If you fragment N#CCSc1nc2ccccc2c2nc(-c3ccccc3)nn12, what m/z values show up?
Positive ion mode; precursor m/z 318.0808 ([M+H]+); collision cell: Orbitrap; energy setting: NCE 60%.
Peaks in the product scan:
118.0520 : 85, 119.0599 : 30, 120.0023 : 32, 144.0551 : 27, 150.0242 : 28, 247.0976 : 63, 277.0542 : 999, 278.0620 : 90
